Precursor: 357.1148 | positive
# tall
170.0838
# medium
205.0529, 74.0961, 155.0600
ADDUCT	[M+H]+
NEUTRAL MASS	356.1074
CANDIDATE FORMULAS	C15H21ClN4O2S (+0.4 ppm), C13H14F6N4O (+1.0 ppm), C9H16F3N8O2P (-3.0 ppm); 56 CHNOPSFCl formulas within 5 ppm
FORMULA	C15H21ClN4O2S
SMILES	CCN(CC)S(=O)(=O)NC(c1ccc(Cl)cc1)c1nccn1C
INSTRUMENT	Orbitrap ID-X
COLLISION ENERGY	NCE 60
